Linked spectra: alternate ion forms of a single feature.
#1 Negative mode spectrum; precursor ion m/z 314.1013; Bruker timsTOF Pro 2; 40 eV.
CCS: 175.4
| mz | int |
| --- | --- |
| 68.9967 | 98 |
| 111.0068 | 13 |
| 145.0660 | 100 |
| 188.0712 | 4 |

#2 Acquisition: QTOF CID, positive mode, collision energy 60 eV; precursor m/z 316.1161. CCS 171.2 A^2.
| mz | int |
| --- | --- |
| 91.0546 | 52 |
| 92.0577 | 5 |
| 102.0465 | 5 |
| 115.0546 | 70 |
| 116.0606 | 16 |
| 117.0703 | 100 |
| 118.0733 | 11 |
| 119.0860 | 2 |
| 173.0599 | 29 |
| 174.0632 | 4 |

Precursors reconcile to 315.1086 from 314.1013 as [M-H]-; 315.1088 from 316.1161 as [M+H]+.
{"formula": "C15H16F3NO3", "fragments": "from the [M+H]+ precursor, 173.0599 C11H9O2+, 117.0703 C9H9+, 115.0546 C9H7+, 102.0465 C8H6+", "smiles": "C(=O)(NCCC(O)C(F)(F)F)c1cc2cc(C)c(C)cc2o1"}
